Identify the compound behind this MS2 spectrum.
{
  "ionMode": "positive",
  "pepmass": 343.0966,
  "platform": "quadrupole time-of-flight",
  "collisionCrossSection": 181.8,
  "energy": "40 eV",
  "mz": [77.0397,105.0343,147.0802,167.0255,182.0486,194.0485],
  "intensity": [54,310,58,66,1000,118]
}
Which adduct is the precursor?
[M+H]+
Write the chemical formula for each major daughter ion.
194.0485 C9H9ClN3+; 182.0486 C8H9ClN3+; 105.0343 C7H5O+; 77.0397 C6H5+
Interpret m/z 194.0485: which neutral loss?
C8H7NO2
Candidate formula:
C17H15ClN4O2
Output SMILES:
Cn1c(NC(=O)CNC(=O)c2ccccc2)nc2cc(Cl)ccc21
Compound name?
N-(5-chloro-1-methyl-1H-1,3-benzodiazol-2-yl)-2-(phenylformamido)acetamide
